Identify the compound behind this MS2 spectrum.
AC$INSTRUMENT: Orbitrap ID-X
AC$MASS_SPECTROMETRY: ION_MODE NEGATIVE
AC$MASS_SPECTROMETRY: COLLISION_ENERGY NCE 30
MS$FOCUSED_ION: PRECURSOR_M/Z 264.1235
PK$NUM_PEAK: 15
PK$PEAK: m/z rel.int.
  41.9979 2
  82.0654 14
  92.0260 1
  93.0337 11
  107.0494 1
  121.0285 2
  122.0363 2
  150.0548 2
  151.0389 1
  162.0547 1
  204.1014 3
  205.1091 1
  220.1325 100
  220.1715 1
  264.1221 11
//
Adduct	[M-H]-
Formula	C14H19NO4
Smiles	COc1cccc(C(=O)NC(CC(C)C)C(=O)O)c1
Name	N-(3-methoxybenzoyl)leucine
